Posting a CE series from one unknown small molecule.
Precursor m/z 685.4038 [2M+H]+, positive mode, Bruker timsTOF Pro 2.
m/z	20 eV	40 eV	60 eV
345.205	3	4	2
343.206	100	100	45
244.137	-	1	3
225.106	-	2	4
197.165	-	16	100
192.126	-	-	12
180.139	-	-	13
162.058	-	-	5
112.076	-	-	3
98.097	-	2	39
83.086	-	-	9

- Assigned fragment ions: 197.165 C11H21N2O+, 180.139 C11H18NO+, 98.097 C6H12N+
- Predicted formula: C17H30N2O3S
- SMILES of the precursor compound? CC1CC(CS(=O)(=O)N2CCC(CN3CCCCC3=O)CC2)C1
- Identify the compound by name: 1-({1-[(3-methylcyclobutyl)methanesulfonyl]piperidin-4-yl}methyl)piperidin-2-one
